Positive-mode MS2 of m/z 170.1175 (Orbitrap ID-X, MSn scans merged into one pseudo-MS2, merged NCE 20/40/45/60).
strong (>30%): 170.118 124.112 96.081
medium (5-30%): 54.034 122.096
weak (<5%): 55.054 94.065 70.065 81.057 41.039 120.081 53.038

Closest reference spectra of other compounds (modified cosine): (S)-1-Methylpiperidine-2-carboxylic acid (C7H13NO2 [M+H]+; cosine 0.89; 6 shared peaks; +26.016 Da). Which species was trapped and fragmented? [M+H]+. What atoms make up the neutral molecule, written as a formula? C9H15NO2. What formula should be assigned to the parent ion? C9H16NO2+. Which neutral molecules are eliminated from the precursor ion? CH2O2 (formic acid (or H2O + CO)) to 124.112. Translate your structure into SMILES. C1CCN2C1CCCC2C(=O)O.
